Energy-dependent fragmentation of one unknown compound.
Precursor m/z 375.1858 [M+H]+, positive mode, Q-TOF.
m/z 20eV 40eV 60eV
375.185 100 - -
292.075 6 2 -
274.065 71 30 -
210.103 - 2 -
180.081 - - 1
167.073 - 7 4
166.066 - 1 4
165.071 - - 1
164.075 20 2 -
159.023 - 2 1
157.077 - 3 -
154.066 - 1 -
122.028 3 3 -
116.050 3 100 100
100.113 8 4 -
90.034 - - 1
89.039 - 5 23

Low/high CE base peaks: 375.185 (C19H27N4O2S+) / 116.050 (C8H6N+).
Formula	C19H26N4O2S
Smiles	c1ccc(Cn2nc(C)c(S(=O)(=O)N(CCC)CCC)c2C)c(C#N)c1
